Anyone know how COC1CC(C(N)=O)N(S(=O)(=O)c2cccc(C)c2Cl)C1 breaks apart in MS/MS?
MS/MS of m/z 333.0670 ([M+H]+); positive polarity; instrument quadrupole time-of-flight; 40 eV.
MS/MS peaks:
S (over 30%)	125.016 [C7H6Cl+]
M (5 to 30%)	153.022, 188.978 [C7H6ClO2S+], 256.020 [C11H11ClNO2S+]
W (up to 5%)	89.039 [C7H5+], 99.000, 221.005, 288.046 [C12H15ClNO3S+]
